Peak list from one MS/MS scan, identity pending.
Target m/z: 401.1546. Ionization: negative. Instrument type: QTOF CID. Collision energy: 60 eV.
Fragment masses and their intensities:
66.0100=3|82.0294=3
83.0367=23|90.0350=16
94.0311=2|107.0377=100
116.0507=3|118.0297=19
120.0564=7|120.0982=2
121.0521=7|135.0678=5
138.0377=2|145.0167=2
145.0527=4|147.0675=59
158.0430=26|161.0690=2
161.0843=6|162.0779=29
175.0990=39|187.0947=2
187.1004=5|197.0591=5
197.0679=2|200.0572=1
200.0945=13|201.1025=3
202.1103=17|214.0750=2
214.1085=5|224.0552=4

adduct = [M-H]-
formula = C19H20F2N6O2
groups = lactam, aniline nitrogen, benzene ring, pyrimidine
smiles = CCc1cc(NC2CCCN(c3ccc(OC(F)F)cc3)C2=O)n2ncnc2n1
name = 1-[4-(difluoromethoxy)phenyl]-3-({5-ethyl-[1,2,4]triazolo[1,5-a]pyrimidin-7-yl}amino)piperidin-2-one
